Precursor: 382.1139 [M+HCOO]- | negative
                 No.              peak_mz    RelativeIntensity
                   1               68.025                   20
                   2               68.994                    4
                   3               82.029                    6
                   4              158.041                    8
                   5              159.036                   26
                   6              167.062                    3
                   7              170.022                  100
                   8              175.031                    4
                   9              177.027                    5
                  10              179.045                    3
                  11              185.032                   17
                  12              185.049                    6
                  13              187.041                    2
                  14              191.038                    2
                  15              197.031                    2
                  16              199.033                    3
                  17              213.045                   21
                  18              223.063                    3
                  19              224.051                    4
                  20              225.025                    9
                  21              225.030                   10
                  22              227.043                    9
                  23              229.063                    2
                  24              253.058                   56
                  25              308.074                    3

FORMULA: C15H14F3N5O
FRAGMENTS: 170.022 C8H3F3N-; 159.036 C9H4FN2-; 68.025 C2H2N3-
SMILES: N#Cc1cc(N2CCC(O)(Cn3ccnn3)C2)ccc1C(F)(F)F
NAME: 5-{3-hydroxy-3-[(1H-1,2,3-triazol-1-yl)methyl]pyrrolidin-1-yl}-2-(trifluoromethyl)benzonitrile
INSTRUMENT: Bruker timsTOF Pro 2
COLLISION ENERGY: 40 eV
CCS: 180.9
